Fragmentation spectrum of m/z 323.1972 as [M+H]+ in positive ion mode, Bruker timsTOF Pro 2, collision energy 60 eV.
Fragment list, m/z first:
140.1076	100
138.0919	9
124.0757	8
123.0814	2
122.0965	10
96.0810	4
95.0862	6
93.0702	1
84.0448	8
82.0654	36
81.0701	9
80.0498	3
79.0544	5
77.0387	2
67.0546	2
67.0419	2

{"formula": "C17H26N2O4", "smiles": "Cc1noc(C)c1C(C)CC(=O)N1CCCCC1CCC(=O)O"}
